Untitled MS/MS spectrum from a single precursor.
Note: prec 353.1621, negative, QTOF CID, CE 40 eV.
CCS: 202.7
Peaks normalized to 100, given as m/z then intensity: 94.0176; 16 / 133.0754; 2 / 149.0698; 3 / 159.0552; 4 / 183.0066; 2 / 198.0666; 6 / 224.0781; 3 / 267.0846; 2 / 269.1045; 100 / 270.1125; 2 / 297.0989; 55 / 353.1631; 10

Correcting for [M-H]-, the parent compound comes out at 353.1621 + 1.0073 = 354.1694 Da.
53 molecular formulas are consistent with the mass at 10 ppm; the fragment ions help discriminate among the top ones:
C19H22N4O3 +0.5 ppm, 98%
C13H23N8O2P +3.4 ppm, 100%
C12H19FN10O2 +4.9 ppm, 99%
Tie-break: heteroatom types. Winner C19H22N4O3 (+0.5 ppm, RDBE 11); runner-up C13H23N8O2P needs more element kinds.
Main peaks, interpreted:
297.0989 C15H13N4O3-, loss of C4H8
269.1045 C14H13N4O2-, loss of C5H8O
198.0666 C11H8N3O-, loss of C8H13NO2
159.0552 C9H7N2O-, loss of C10H14N2O2
94.0176 C4H2N2O-, loss of C15H19N2O2
Putative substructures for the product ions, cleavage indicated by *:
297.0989 *Oc1cnc(C(=O)Nc2cccc(N3CCOCC3)c2)cn1
198.0666 *c1cccc(NC(=O)c2cnc(*)cn2)c1
94.0176 *Oc1cnc(*)cn1
All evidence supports C19H22N4O3 with the connectivity C1COCCN1c1cccc(NC(=O)c2cnc(OCC3CC3)cn2)c1.
